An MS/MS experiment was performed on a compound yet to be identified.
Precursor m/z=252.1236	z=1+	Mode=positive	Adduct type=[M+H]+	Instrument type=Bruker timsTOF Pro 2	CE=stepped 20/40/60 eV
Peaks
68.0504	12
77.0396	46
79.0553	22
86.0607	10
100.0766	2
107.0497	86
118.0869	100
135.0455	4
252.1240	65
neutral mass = 251.1158
fragments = 118.0869 C5H12NO2+; 107.0497 C7H7O+; 77.0396 C6H5+
formula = C13H17NO4
groups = amide; phenol; alcohol; methoxy; benzene ring; pyrrolidine
smiles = c1(O)ccccc1CC(=O)N1CC(O)C(OC)C1
